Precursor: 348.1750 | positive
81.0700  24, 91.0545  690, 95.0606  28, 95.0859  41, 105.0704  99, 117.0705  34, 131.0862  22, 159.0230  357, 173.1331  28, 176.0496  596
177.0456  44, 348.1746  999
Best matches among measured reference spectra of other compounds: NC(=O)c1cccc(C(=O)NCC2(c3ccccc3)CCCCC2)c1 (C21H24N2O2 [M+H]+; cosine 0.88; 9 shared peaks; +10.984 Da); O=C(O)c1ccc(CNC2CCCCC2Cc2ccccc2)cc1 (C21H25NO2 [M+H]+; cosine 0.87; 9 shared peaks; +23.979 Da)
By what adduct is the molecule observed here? [M+H]+
Monoisotopic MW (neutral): 347.1667
Empirical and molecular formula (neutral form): C18H25N3O2S
Exercise: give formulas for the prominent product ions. 105.0704 C8H9+; 95.0859 C7H11+; 91.0545 C7H7+
Q: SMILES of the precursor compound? Cc1nc(S(=O)(=O)NCC2(c3ccccc3)CCCCC2)cn1C
MS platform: Bruker timsTOF Pro 2
Which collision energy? stepped 20/40/60 eV
